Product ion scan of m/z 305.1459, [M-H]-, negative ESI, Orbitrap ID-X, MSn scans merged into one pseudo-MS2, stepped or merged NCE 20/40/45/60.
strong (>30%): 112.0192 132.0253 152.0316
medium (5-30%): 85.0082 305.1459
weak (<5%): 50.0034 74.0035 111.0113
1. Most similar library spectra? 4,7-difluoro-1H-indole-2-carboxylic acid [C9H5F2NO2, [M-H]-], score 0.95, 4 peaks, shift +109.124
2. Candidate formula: C17H20F2N2O
3. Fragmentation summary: 152.0316 C8H4F2N-; 132.0253 C8H3FN-; 112.0192 C8H2N-
4. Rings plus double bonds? 8
5. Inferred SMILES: C1(NC(=O)c2cc3c(F)cc(F)cc3[nH]2)CCC(C)(C)CC1
